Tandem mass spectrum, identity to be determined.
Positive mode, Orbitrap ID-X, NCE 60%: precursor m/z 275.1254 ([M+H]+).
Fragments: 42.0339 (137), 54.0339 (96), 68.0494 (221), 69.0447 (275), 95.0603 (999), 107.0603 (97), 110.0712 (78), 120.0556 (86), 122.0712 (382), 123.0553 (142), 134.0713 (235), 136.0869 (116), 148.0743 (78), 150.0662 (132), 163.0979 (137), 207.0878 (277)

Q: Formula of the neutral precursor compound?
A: C12H14N6O2
Q: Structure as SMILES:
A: Cn1c(=O)c2c(ncn2CCn2cccn2)n(C)c1=O
